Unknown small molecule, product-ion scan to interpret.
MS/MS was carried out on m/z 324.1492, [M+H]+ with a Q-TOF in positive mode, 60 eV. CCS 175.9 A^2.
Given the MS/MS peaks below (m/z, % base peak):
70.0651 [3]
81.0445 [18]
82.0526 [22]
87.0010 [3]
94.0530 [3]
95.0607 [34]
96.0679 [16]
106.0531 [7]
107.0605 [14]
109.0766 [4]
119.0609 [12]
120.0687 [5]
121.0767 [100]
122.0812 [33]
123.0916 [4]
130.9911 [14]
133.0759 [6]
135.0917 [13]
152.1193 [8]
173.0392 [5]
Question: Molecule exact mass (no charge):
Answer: 323.1416
Question: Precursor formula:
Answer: C14H22N5O2S+
Question: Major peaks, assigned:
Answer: 135.0917 C8H11N2+; 130.9911 C3H3N2O2S+; 121.0767 C7H9N2+; 119.0609 C7H7N2+; 107.0605 C6H7N2+; 95.0607 C5H7N2+; 82.0526 C4H6N2+; 81.0445 C4H5N2+
Question: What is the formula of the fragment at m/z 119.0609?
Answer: C7H7N2+
Question: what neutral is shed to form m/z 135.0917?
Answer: C6H11N3O2S
Question: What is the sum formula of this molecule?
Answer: C14H21N5O2S
Question: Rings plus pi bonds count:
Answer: 7
Question: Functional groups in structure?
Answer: sulfonamide; imidazole
Question: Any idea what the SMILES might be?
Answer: c1cn2c(n1)CCC(CNS(=O)(=O)c1cn(C(C)C)cn1)C2
